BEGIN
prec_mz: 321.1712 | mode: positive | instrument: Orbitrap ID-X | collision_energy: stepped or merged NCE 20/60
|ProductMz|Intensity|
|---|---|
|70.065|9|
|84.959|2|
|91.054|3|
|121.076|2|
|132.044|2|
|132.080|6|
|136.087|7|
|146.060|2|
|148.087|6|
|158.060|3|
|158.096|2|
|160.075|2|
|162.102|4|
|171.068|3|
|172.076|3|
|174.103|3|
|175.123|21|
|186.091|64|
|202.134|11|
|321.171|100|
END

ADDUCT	[M+H]+
PRECURSOR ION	C19H21N4O+
FRAGMENTS	202.134 C12H16N3+; 186.091 C12H12NO+; 175.123 C11H15N2+; 136.087 C7H10N3+; 70.065 C4H8N+
FORMULA	C19H20N4O
GROUPS	aniline nitrogen, benzene ring, piperidine, pyrimidine
SMILES	c1ccc2oc(C3CCCN(c4ncnc5c4CCC5)C3)nc2c1
